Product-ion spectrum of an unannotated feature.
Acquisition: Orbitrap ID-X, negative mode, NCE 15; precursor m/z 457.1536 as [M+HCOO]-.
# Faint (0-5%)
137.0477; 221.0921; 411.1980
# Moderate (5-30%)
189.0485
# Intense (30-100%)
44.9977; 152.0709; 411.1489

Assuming [M+HCOO]-, what neutral mass results? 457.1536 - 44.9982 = 412.1554 Da.
Formula: C21H24N4O3S, -3.7 ppm, RDBE 12 (one of 80 candidates at 5 ppm).
What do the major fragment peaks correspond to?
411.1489 C21H23N4O3S-, loss of formic acid from the adduct (CH2O2)
221.0921 C11H13N2O3-, loss of C11H12N2O2S
189.0485 C10H9N2S-, loss of C12H16N2O5
152.0709 C8H10NO2-, loss of C14H15N3O3S
Possible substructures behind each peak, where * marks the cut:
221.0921 *CCNC(=O)Nc1cccc(OC)c1OC
189.0485 *n1nc(-c2ccsc2)cc1C1CC1
152.0709 *Nc1cccc(OC)c1OC
The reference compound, COc1cccc(NC(=O)NCCn2nc(-c3ccsc3)cc2C2CC2)c1OC, has the formula C21H24N4O3S.
